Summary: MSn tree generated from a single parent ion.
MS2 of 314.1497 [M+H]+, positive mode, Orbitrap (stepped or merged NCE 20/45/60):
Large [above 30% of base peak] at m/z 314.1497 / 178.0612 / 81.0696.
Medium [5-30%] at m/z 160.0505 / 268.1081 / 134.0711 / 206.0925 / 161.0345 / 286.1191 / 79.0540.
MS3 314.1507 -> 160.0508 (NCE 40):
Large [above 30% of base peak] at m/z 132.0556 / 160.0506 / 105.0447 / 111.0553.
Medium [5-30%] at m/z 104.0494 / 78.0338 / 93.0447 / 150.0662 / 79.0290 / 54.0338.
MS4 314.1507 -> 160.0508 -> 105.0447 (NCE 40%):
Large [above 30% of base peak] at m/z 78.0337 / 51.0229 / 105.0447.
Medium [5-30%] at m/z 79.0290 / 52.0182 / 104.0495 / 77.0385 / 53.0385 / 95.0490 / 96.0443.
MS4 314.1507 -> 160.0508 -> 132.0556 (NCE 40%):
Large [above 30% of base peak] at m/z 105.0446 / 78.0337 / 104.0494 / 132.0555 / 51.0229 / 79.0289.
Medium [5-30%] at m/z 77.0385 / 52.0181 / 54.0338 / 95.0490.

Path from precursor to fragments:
C17H20N3O3+ -(C9H14O2)-> C8H6N3O+ -(C2HNO)-> C6H5N2+
C17H20N3O3+ -(C9H14O2)-> C8H6N3O+ -(CO)-> C7H6N3+
Predicted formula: C17H19N3O3. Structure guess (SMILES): CCOC(=O)c1cnn2ccc(NC(=O)C3CC=CCC3)cc12.
